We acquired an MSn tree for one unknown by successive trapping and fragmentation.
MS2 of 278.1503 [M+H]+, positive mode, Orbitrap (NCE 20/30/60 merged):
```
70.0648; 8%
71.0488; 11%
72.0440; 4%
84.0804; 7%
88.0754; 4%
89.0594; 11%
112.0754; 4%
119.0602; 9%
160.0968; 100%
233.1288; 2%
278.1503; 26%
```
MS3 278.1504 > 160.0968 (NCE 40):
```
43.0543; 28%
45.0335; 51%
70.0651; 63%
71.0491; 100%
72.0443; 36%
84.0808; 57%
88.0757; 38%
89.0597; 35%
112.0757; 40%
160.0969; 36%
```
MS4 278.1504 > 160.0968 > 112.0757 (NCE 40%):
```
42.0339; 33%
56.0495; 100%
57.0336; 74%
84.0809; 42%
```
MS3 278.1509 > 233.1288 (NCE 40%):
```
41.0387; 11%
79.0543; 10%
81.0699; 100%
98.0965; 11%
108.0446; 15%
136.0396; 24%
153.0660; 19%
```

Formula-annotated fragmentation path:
C14H20N3O3+ -(C7H6N2)-> C7H14NO3+ -(CH4O2)-> C6H10NO+
C14H20N3O3+ -(CH3NO)-> C13H17N2O2+
- Chemical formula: C14H19N3O3
- Connectivity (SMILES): CC(O)C(=O)NC(C)(CO)Cn1cnc2ccccc21
